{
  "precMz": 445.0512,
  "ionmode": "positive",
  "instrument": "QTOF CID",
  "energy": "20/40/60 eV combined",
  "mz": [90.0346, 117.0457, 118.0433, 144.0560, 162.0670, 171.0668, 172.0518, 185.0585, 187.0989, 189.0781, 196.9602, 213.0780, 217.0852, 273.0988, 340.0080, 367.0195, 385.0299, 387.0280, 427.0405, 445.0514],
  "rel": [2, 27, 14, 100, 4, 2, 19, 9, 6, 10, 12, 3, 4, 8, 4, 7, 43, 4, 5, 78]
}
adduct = [M+H]+
formula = C19H17BrN4O4
name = methyl 2-(4-bromophenoxy)-3-{[6-(1H-pyrazol-1-yl)pyridin-2-yl]formamido}propanoate
smiles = C(NC(=O)c1cccc(-n2cccn2)n1)C(Oc1ccc(Br)cc1)C(=O)OC
